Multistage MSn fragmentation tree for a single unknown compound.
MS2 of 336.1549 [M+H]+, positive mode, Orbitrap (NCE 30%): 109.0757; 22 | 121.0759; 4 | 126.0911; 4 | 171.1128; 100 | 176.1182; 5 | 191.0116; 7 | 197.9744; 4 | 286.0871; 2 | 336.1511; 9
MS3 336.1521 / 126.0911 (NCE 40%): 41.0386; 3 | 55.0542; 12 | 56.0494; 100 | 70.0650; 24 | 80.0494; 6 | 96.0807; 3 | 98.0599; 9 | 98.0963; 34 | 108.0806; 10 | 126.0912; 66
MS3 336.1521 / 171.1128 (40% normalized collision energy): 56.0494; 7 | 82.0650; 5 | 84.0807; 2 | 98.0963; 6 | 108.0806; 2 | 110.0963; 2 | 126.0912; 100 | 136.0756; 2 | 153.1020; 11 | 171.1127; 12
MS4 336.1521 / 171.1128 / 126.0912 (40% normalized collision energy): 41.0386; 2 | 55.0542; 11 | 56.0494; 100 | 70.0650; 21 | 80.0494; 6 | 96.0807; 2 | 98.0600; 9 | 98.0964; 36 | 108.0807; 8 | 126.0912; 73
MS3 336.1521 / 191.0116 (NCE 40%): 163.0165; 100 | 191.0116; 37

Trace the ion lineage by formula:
C16H22N3O5+, minus C9H10N2O4 gives C7H12NO+
C16H22N3O5+, minus C8H7NO3 gives C8H15N2O2+, minus CH3NO gives C7H12NO+
1. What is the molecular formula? C16H21N3O5
2. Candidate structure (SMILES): CC(C(=O)Nc1ccc2c(c1)OCO2)N1CCCC(O)(C(N)=O)C1
